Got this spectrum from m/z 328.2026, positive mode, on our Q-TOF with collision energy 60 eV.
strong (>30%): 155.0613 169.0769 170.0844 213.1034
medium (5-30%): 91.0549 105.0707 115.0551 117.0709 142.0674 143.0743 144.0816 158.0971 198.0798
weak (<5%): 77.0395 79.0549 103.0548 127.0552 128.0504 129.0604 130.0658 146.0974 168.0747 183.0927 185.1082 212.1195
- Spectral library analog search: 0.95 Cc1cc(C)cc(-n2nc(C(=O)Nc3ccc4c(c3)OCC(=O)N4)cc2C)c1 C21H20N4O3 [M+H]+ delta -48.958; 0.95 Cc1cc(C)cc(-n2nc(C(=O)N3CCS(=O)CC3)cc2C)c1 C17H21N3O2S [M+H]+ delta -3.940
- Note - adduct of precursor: [M+H]+
- Theoretical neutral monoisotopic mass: 327.1947
- Formula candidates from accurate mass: C13H31Cl2N5 (-1.0 ppm), C19H25N3O2 (+2.0 ppm), C17H30NO3P (-3.1 ppm), C16H29ClF3N (+3.9 ppm), C14H25F4N3O (+6.0 ppm); 27 CHNOPSFCl formulas within 10 ppm
- Empirical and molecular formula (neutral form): C19H25N3O2
- Write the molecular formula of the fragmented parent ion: C19H26N3O2+
- Label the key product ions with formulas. 213.1034 C13H13N2O+; 198.0798 C12H10N2O+; 170.0844 C11H10N2+; 169.0769 C11H9N2+; 91.0549 C7H7+
- Determine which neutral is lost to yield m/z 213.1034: C6H13NO
- Are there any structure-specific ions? 77.0395 = phenyl
- Structure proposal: Cc1cc(C)cc(-n2nc(C(=O)NCC3CCCOC3)cc2C)c1
